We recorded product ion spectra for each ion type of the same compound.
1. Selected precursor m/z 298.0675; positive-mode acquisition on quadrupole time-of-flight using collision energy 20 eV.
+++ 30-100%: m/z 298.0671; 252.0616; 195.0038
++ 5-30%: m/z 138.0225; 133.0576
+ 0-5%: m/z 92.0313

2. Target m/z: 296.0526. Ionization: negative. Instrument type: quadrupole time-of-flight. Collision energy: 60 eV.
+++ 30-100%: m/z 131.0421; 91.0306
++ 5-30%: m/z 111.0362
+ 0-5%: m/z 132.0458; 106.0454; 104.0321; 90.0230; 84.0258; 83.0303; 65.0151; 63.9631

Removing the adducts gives 297.0602 from 298.0675 as [M+H]+; 297.0599 from 296.0526 as [M-H]-.
{"formula": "C9H13F2N3O4S", "fragments": "from the [M-H]- precursor, 131.0421 C5H5F2N2-, 111.0362 C5H4FN2-, 91.0306 C5H3N2-", "smiles": "CC(C(=O)O)N(C)S(=O)(=O)c1cnn(CC(F)F)c1", "name": "2-[N-methyl-1-(2,2-difluoroethyl)-1H-pyrazole-4-sulfonamido]propanoic acid"}
